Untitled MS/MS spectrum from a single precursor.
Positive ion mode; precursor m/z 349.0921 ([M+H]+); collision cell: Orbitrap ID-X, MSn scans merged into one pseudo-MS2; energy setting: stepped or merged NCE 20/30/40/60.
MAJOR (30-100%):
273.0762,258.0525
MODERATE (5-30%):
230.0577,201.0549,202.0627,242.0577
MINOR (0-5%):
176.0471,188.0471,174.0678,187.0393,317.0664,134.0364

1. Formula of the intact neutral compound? C17H16O8
2. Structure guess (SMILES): COC(=O)c1c(O)cc(C)cc1Oc1c(OC)cc(O)cc1C(=O)O
